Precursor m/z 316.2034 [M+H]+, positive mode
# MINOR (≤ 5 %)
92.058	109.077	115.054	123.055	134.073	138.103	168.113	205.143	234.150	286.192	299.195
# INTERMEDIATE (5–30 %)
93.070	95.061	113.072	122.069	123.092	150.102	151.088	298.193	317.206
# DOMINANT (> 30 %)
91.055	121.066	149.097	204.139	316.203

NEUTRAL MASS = 315.1947
FORMULA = C18H25N3O2
FRAGMENTS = 149.097 C10H13O+; 121.066 C8H9O+; 91.055 C7H7+
DIAGNOSTIC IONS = 91.055 = benzyl/tropylium
SMILES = COc1ccccc1CC(C)NC1CCOC1c1nccn1C
INSTRUMENT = Bruker timsTOF Pro 2
COLLISION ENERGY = stepped 20/40/60 eV
